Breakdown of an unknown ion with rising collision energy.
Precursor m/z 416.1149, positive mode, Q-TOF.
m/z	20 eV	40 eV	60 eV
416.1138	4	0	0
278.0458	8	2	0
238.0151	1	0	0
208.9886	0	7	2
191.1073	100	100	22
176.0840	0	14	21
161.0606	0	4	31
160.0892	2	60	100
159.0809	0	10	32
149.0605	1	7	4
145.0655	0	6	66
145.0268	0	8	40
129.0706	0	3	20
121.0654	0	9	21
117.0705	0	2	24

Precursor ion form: [M+H]+. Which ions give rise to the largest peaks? 159.0809 C11H11O+; 145.0268 C7H4F3+. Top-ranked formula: C19H20F3NO4S. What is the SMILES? COc1ccc(C2CCCN2S(=O)(=O)c2ccccc2C(F)(F)F)cc1OC.
